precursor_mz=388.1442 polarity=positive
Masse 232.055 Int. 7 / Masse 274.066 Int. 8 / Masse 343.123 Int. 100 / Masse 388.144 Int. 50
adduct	[M+H]+
candidate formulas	C18H21N5O3S (+1.1 ppm), C13H24F3N5OS2 (-1.3 ppm), C10H25N7O5S2 (+2.7 ppm), C13H21F4N5O2S (+4.4 ppm); 109 CHNOPSFCl formulas within 10 ppm
formula	C18H21N5O3S
fragments	343.123 C17H19N4O2S+; 274.066 C13H12N3O2S+; 232.055 C11H10N3OS+
neutral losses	CH3NO (formamide (or NH3 + CO)) to 343.123
smiles	CC(=O)Nc1nc(C(=O)Nc2cccc(CN3CCCC3C(N)=O)c2)cs1
instrument	Bruker timsTOF Pro 2
collision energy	20 eV
ccs	195.0
